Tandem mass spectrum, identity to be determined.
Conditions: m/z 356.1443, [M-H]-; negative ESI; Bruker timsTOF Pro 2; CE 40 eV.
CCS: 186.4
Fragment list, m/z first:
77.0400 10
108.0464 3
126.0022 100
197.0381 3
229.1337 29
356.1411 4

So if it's [M-H]-, the molecule itself is 356.1443 + 1.0073 = 357.1516 Da.
Even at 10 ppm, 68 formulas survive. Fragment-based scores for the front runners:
C12H23N9S2 -0.6 ppm, 100%
C13H22F3N3O5 +1.2 ppm, 100%
C19H23N3O2S +1.3 ppm, 100%
The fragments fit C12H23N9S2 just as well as C19H23N3O2S, but the true formula is C19H23N3O2S (+1.3 ppm, RDBE 10).
Working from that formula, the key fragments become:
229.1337 C14H17N2O-, loss of C5H5NOS
126.0022 C5H4NOS-, loss of C14H18N2O
77.0400 C6H5-, loss of C13H17N3O2S
The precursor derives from N-(1-methyl-2-phenylpyrrolidin-3-yl)-3-[(thiophen-3-yl)formamido]propanamide (C19H23N3O2S), SMILES CN1CCC(NC(=O)CCNC(=O)c2ccsc2)C1c1ccccc1.
